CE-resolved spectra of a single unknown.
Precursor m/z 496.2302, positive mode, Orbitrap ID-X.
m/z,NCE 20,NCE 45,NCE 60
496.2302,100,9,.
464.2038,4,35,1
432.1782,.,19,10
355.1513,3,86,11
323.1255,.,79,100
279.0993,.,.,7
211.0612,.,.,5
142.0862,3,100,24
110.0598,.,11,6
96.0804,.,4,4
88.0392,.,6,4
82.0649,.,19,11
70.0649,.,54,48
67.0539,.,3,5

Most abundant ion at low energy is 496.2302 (C24H30N7O5+); at high energy it is 323.1255 (C16H15N6O2+).
{"adduct": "[M+H]+", "formula": "C24H29N7O5", "smiles": "C1CN(C(=O)OC)CCC1n1ncc2c(N3CCOCC3)nc(-c3ccc(NC(=O)OC)cc3)nc21"}
